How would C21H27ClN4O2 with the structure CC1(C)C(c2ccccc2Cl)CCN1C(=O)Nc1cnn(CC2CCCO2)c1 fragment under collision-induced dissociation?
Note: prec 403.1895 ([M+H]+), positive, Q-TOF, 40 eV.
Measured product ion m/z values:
67.054 35 C5H7+
85.065 123 C5H9O+
110.035 40 C4H4N3O+
151.032 106 C9H8Cl+
193.078 69 C12H14Cl+
194.093 999 C9H12N3O2+
